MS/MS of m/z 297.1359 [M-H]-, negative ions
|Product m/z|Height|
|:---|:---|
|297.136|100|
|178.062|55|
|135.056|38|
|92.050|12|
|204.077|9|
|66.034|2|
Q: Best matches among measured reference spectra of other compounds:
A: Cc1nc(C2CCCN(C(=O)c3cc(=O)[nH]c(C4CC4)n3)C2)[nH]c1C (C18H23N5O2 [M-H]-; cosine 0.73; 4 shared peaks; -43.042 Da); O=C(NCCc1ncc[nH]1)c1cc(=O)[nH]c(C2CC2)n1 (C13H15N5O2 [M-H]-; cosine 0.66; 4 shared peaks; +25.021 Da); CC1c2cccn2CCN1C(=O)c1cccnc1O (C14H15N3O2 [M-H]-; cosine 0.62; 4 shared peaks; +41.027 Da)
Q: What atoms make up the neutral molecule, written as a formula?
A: C16H18N4O2
Q: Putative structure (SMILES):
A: c1cnccc1CC(C)NC(=O)c1cc(=O)[nH]c(C2CC2)n1
Q: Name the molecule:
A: 2-cyclopropyl-6-oxo-N-[1-(pyridin-4-yl)propan-2-yl]-1,6-dihydropyrimidine-4-carboxamide
Q: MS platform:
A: Bruker timsTOF Pro 2
Q: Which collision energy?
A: 20/40/60 eV combined
Q: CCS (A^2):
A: 180.0
